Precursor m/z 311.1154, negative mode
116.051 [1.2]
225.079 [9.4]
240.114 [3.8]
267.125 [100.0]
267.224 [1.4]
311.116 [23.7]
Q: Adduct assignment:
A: [M-H]-
Q: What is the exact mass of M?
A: 312.1222
Q: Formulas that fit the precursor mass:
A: C16H16N4O3 (+1.4 ppm), C16H24O2S2 (+2.9 ppm), C8H21ClN8OS (-6.7 ppm); 40 CHNOPSFCl formulas within 10 ppm
Q: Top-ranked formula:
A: C16H16N4O3
Q: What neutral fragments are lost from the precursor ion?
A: CO2 (carbon dioxide) to 267.125
Q: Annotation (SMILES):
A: CC(C)(C(=O)O)n1cc(NC(=O)c2cccc(CC#N)c2)cn1
Q: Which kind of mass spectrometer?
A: Bruker timsTOF Pro 2
Q: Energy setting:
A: 20 eV
Q: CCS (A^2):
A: 170.9
